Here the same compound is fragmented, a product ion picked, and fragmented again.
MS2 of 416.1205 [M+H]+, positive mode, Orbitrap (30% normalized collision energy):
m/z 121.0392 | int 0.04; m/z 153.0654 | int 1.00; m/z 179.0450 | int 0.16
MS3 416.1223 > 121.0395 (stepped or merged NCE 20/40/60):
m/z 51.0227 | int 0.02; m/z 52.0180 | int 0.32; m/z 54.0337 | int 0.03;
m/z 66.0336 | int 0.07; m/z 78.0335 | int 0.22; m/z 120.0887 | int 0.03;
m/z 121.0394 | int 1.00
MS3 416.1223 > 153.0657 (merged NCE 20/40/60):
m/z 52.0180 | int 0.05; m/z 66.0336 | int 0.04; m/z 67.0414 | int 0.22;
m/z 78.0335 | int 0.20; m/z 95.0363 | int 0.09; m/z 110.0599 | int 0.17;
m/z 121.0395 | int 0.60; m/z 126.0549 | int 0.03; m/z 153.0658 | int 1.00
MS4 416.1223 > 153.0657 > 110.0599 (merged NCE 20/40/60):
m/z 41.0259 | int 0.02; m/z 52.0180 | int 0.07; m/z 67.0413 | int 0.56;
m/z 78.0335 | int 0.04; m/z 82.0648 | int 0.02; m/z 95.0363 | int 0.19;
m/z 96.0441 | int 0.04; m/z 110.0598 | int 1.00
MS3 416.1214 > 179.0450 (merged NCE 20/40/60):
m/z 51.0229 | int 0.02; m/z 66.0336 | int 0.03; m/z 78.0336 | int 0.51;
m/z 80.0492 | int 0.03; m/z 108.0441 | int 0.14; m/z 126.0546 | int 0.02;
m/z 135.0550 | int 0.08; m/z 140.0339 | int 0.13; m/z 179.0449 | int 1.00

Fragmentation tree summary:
C21H17F3N3O3+ -(C15H12F3NO2)-> C6H5N2O+
C21H17F3N3O3+ -(C14H8F3NO)-> C7H9N2O2+ -(CHNO)-> C6H8NO+
C21H17F3N3O3+ -(C13H10F3N)-> C8H7N2O3+
What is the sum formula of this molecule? C21H16F3N3O3
Any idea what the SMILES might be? COc1ccncc1C(=O)NC(=O)Nc1ccc(-c2ccccc2)c(C(F)(F)F)c1
What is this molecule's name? S1P1 Agonist III
